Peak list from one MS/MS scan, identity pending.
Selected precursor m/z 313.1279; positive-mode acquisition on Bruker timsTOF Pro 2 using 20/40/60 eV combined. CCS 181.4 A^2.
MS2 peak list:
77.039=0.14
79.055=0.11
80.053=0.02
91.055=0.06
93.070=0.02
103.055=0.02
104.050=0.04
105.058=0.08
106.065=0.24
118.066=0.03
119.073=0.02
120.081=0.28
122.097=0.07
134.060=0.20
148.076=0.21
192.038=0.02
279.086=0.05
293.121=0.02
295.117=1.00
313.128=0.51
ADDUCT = [M+H]+
NEUTRAL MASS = 312.1198
PRECURSOR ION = C14H16F3N4O+
FRAGMENTS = 295.117 C14H14F3N4+, 148.076 C9H10NO+, 134.060 C8H8NO+, 122.097 C8H12N+, 120.081 C8H10N+, 106.065 C7H8N+, 79.055 C6H7+, 77.039 C6H5+
NEUTRAL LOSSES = H2O (water) to 295.117
DIAGNOSTIC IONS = 77.039 = phenyl
FORMULA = C14H15F3N4O
RDBE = 8
GROUPS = amide, aniline nitrogen, benzene ring, pyrazole, trifluoromethyl
SMILES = CN(C)c1cccc(C(=O)Nc2cc(C(F)(F)F)n(C)n2)c1
